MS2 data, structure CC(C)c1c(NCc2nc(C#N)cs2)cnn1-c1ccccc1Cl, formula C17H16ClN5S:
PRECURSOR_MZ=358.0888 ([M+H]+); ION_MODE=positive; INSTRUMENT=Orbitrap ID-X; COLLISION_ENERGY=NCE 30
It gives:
**+++ above 30% of base peak** 180.0576, 219.0685, 220.0637, 231.0691, 235.0873, 248.0950
**++ 5-30%** 121.0760, 358.0884
